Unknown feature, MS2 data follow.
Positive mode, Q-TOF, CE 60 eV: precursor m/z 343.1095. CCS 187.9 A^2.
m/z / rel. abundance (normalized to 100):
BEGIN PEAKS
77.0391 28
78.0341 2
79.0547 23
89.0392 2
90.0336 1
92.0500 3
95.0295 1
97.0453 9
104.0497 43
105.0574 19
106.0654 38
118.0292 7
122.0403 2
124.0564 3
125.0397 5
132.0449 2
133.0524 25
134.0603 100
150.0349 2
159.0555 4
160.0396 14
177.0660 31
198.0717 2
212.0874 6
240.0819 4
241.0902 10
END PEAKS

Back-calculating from [M+H]+, 343.1095 - 1.0073 yields a neutral mass of 342.1022 Da.
Only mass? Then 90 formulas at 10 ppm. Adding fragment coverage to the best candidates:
C11H15FN8O2S -0.1 ppm, 100%
C15H16F2N2O5 -1.5 ppm, 97%
C18H15FN2O4 +1.9 ppm, 100%
C16H17F3N2OS +2.5 ppm, 99%
Tie-break: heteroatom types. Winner C18H15FN2O4 (+1.9 ppm, RDBE 12); runner-up C11H15FN8O2S needs more element kinds.
Consistent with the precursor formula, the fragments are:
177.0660 C9H9N2O2+, loss of C9H7FO2
134.0603 C8H8NO+, loss of C10H8FNO3
106.0654 C7H8N+, loss of C11H8FNO4
104.0497 C7H6N+, loss of C11H10FNO4
77.0391 C6H5+, loss of C12H11FN2O4; phenyl
Substructure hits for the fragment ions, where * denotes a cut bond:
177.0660 *NC(=O)c1cc2nc(C)ccc2o1
134.0603 *c1cc2nc(C)ccc2o1
77.0391 *c1ccc(*)cc1
Solution: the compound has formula C18H15FN2O4 and SMILES Cc1ccc2oc(C(=O)NC(CC(=O)O)c3ccc(F)cc3)cc2n1.
